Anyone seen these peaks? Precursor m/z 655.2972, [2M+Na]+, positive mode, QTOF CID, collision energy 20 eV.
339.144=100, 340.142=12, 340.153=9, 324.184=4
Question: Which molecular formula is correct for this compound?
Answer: C16H20N4O3
Question: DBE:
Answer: 9
